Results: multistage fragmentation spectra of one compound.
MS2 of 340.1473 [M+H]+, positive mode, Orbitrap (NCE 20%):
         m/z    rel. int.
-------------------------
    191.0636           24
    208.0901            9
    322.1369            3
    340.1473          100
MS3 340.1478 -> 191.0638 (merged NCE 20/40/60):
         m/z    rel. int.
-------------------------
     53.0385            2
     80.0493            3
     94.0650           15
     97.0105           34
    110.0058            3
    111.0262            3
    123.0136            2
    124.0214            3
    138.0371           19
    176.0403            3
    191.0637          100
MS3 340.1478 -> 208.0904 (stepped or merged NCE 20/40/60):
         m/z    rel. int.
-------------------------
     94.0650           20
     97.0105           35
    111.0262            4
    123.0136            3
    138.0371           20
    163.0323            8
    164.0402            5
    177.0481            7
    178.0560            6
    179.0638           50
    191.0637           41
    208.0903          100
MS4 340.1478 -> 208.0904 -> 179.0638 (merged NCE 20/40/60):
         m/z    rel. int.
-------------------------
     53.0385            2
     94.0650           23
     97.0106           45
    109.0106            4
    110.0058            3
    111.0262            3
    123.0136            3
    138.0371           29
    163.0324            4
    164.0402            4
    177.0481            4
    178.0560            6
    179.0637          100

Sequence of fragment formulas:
C19H22N3OS+ -(C9H11NO)-> C10H11N2S+
C19H22N3OS+ -(C9H8O)-> C10H14N3S+ -(CH3N)-> C9H11N2S+
1. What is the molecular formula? C19H21N3OS
2. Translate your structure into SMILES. C(=O)(CCc1ccccc1)NCCc1nc(-c2cccs2)cn1C
